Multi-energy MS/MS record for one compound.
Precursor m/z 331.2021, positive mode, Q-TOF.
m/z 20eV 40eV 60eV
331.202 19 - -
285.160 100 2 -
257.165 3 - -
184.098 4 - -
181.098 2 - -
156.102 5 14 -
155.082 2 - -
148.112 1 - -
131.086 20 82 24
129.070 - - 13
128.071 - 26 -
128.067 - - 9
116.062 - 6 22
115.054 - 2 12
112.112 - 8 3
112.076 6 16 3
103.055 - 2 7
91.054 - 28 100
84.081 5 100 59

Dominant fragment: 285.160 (C17H21N2O2+) at low energy, 91.054 (C7H7+) at high energy.
What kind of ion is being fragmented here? [M+H]+
Which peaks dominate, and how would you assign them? 285.160 C17H21N2O2+, 156.102 C8H14NO2+, 131.086 C10H11+, 129.070 C10H9+, 128.071 C6H10NO2+, 116.062 C9H8+, 115.054 C9H7+, 112.076 C6H10NO+
Formula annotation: C19H26N2O3
Connectivity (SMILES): CCOC(=O)N1CCCC(C(=O)NC2CCC2c2ccccc2)C1
